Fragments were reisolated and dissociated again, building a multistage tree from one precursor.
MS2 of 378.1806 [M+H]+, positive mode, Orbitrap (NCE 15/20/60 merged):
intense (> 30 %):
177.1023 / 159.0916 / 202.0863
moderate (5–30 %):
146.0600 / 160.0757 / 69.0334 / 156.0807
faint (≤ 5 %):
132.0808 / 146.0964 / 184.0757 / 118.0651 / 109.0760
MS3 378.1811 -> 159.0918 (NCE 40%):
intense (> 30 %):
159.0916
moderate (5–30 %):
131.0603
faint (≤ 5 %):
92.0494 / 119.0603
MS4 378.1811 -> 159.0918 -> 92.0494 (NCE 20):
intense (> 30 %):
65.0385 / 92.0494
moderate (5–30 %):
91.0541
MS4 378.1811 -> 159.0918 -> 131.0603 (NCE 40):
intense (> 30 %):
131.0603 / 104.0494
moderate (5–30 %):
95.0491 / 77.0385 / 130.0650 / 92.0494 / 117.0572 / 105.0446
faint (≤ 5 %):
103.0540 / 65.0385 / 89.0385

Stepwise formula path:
C22H24N3O3+ -(C12H13NO3)-> C10H11N2+ -(C4H5N)-> C6H6N+
C22H24N3O3+ -(C12H13NO3)-> C10H11N2+ -(C2H4)-> C8H7N2+
1. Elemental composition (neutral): C22H23N3O3
2. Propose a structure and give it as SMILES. O=C1Cc2cc(CCCC(=O)Nc3ccccc3N3CCCC3=O)ccc2N1
